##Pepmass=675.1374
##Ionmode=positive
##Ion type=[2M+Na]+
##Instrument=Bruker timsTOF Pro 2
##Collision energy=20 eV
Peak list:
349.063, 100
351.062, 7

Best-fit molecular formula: C14H15FN2O4S.
